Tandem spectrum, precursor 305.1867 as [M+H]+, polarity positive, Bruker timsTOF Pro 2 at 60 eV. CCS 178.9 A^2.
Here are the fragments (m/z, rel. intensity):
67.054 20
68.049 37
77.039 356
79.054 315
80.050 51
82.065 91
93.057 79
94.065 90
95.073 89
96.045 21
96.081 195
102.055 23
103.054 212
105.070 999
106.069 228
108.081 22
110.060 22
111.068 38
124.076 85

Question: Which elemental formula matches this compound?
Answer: C17H24N2O3
Question: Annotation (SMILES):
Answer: COC(=O)CN1CCC(C(=O)NCc2ccc(C)cc2)CC1
Question: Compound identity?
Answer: methyl 2-(4-{[(4-methylphenyl)methyl]carbamoyl}piperidin-1-yl)acetate
